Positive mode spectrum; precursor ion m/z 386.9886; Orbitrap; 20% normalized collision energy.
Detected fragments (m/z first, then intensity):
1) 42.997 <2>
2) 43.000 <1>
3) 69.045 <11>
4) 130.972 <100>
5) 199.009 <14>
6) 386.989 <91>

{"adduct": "[M+H]+", "neutral_mass": "385.9814", "formula": "C16H13Cl3N2OS", "fragments": "130.972 C5H4ClS+, 69.045 C3H5N2+", "class": "Benzenoids > Benzene and substituted derivatives > Benzylethers", "name": "Tioconazole", "smiles": "Clc1ccc(C(Cn2ccnc2)OCc2ccsc2Cl)c(Cl)c1"}
